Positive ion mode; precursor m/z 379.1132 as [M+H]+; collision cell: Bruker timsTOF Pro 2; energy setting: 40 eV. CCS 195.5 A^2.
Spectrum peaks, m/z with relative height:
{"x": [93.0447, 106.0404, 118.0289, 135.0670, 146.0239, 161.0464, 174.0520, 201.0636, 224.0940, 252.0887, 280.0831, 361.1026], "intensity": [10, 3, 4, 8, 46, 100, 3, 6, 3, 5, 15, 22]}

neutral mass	378.1052
fragments	361.1026 C16H12F3N6O+, 280.0831 C14H10N5O2+, 161.0464 C7H5N4O+, 146.0239 C8H4NO2+, 135.0670 C6H7N4+
formula	C16H13F3N6O2
groups	amide; benzene ring; pyrimidine; trifluoromethyl
smiles	Cc1ccnc2nc(C(=O)Nc3cccc(C(=O)NCC(F)(F)F)c3)nn12
